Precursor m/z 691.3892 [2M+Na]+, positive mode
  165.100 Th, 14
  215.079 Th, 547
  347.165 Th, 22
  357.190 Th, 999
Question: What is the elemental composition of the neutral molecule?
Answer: C17H26N4O3
Question: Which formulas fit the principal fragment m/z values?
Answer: 357.190 C17H26N4NaO3+; 215.079 C10H12N2NaO2+
Question: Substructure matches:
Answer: amide, tertiary amine, morpholine, pyrrolidine, pyrimidine
Question: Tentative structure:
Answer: Cc1nc(C(C)(C)C)[nH]c(=O)c1C(=O)N1CC2OCCN(C)C2C1
Question: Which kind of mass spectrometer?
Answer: Bruker timsTOF Pro 2
Question: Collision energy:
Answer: 60 eV
Question: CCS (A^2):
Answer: 267.8
